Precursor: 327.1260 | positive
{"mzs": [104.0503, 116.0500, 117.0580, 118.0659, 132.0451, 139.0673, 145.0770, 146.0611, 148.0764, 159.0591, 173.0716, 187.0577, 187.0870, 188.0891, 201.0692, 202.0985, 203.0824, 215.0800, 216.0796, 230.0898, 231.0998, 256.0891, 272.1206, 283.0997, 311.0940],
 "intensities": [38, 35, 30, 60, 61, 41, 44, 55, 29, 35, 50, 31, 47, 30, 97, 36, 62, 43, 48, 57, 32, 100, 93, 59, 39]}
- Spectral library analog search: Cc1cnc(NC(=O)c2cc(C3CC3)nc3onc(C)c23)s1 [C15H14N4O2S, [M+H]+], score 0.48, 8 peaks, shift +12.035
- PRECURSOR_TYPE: [M+H]+
- exact_mass_neutral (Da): 326.1179
- Proposed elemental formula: C17H15FN4O2
- Predicted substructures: amide, pyridine, aryl fluoride
- Predicted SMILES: c12c(C(=O)N(C)c3ncccc3F)cc(C3CC3)nc1onc2C
- Instrument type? Bruker timsTOF Pro 2
- Which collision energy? 40 eV
- CCS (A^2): 170.1
